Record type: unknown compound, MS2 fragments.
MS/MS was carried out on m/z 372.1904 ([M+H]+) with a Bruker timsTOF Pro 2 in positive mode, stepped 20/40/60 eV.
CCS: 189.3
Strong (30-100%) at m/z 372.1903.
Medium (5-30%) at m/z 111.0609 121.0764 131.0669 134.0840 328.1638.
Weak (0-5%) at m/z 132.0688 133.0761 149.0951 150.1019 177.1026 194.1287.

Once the [M+H]+ adduct is accounted for, M = 372.1904 - 1.0073 = 371.1831 Da.
Of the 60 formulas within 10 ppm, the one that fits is C18H24F3N3O2 (+2.9 ppm, RDBE 7).
Proposed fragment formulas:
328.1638 C16H21F3N3O+, loss of C2H4O
194.1287 C10H16N3O+, loss of C8H9F3O
150.1019 C8H12N3+, loss of C10H13F3O2
134.0840 C8H10N2+, loss of C10H15F3NO2
133.0761 C8H9N2+, loss of C10H16F3NO2
131.0669 C7H9F2+, loss of C11H16FN3O2
121.0764 C7H9N2+, loss of C11H16F3NO2
111.0609 C7H8F+, loss of C11H17F2N3O2
Fragmentation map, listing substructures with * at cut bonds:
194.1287 *NCc1ccnc(N2CCOCC2)c1
Everything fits N-{[2-(morpholin-4-yl)pyridin-4-yl]methyl}-3-(trifluoromethyl)cyclohexane-1-carboxamide, C18H24F3N3O2, SMILES O=C(NCc1ccnc(N2CCOCC2)c1)C1CCCC(C(F)(F)F)C1.
